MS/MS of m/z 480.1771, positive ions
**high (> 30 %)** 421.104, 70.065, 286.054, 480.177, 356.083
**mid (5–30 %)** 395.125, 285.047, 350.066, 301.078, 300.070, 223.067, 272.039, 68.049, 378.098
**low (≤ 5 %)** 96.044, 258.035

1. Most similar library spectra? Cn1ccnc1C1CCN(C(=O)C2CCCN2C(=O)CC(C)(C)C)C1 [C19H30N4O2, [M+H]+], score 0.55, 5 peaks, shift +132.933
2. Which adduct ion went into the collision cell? [M+H]+
3. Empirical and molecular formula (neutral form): C23H25ClF3N5O
4. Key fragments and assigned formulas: 421.104 C20H17ClF3N4O+, 395.125 C19H19ClF3N4+, 350.066 C17H12ClF3N3+, 286.054 C15H10ClFN3+, 70.065 C4H8N+
5. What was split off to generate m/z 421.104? C3H9N
6. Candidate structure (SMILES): CC(C)NC(=O)N1CCC(N=C2Nc3cc(F)ccc3N(CC(F)F)c3ccc(Cl)cc32)C1
7. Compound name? NVS-PAK1-1
8. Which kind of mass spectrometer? Orbitrap ID-X
9. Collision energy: merged NCE 20/30/60
